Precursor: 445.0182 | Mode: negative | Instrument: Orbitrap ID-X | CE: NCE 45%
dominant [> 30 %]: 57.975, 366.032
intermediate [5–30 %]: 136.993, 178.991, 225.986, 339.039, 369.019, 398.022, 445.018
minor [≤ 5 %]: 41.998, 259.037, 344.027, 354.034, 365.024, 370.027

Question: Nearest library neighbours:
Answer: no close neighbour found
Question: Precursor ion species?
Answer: [M-H]-
Question: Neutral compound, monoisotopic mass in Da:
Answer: 446.0274
Question: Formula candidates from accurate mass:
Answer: C12H12F2N2O14 (-0.4 ppm), C19H12ClFN4O4S (+0.7 ppm), C14H21Cl2F4O3PS (-1.7 ppm), C14H7ClF4N8O3 (-2.5 ppm), C19H15ClN4O3S2 (-4.3 ppm); 209 CHNOPSFCl formulas within 5 ppm
Question: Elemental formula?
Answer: C19H15ClN4O3S2
Question: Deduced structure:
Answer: CS(=O)(=O)c1ccc2nc(NC(=O)c3cccc(Cn4cc(Cl)cn4)c3)sc2c1
